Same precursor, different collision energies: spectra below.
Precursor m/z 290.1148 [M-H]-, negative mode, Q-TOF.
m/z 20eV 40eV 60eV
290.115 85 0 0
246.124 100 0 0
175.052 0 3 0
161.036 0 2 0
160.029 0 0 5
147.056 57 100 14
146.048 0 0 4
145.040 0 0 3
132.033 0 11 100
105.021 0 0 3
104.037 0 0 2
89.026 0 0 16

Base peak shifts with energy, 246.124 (C13H16N3O2-) first, then 132.033 (C7H4N2O-) at the top of the ramp.
Which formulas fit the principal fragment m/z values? 246.124 C13H16N3O2-; 147.056 C8H7N2O-; 132.033 C7H4N2O-. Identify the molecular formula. C14H17N3O4. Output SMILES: CC(C)C(NC(=O)c1ccc2[nH]c(=O)n(C)c2c1)C(=O)O.
